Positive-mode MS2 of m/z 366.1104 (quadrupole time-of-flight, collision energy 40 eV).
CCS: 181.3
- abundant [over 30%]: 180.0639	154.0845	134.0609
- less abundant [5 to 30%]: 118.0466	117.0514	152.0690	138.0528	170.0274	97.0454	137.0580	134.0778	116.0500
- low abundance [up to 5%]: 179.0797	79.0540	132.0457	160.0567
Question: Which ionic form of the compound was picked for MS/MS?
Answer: [M+H]+
Question: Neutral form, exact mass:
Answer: 365.1021
Question: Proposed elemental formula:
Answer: C14H18F3N3O3S
Question: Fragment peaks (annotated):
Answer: 180.0639 C7H9F3NO+; 154.0845 C6H11F3N+; 152.0690 C6H9F3N+; 118.0466 C5H6F2N+; 117.0514 C6H7F2+
Question: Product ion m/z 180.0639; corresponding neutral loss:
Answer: C7H10N2O2S
Question: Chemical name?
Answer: N-[(3-sulfamoylphenyl)methyl]-4-(trifluoromethyl)piperidine-1-carboxamide
Question: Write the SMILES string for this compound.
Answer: NS(=O)(=O)c1cccc(CNC(=O)N2CCC(C(F)(F)F)CC2)c1
